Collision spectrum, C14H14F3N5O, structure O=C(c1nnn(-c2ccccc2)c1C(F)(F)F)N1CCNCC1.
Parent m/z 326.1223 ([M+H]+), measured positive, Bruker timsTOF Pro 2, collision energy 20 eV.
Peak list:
> 30 %: 212.032 326.123 [C14H15F3N5O+]. 5–30 %: 85.077 [C4H9N2+] 87.092 [C4H11N2+] 113.071 [C5H9N2O+] 194.042 195.074 214.048.
CCS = 174.8
